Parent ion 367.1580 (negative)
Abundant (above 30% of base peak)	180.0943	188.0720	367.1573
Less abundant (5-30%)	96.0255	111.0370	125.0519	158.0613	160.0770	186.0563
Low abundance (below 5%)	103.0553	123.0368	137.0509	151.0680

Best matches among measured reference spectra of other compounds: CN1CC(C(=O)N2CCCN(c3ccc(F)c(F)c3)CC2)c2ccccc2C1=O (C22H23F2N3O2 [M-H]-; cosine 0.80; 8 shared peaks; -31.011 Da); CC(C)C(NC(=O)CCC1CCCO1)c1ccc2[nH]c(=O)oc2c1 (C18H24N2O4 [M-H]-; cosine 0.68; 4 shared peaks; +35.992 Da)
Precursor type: [M-H]-
Which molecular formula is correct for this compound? C20H21FN4O2
Note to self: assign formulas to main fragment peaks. 188.0720 C11H10NO2-; 180.0943 C9H11FN3-; 160.0770 C10H10NO-
Degrees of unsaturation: 12
functional_groups: amide; lactam; benzene ring; pyridine; piperazine; aryl fluoride
Any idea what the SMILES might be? CN1CC(C(=O)N2CCN(c3cncc(F)c3)CC2)c2ccccc2C1=O
Can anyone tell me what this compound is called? 4-[4-(5-fluoropyridin-3-yl)piperazine-1-carbonyl]-2-methyl-1,2,3,4-tetrahydroisoquinolin-1-one
MS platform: Bruker timsTOF Pro 2
CE: stepped 20/40/60 eV
Collision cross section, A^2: 191.3
